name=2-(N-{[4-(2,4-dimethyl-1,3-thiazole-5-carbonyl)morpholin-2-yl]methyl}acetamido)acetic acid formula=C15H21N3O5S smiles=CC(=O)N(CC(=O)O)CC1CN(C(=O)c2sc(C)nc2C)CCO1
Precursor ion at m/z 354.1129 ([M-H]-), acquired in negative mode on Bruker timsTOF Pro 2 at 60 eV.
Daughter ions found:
dominant | 112.0222 [C5H6NS-] 70.9970
intermediate | 72.0460 [C3H6NO-]
minor | 96.9996 [C4H3NS-] 86.0609 [C4H8NO-] 74.0249 [C2H4NO2-]
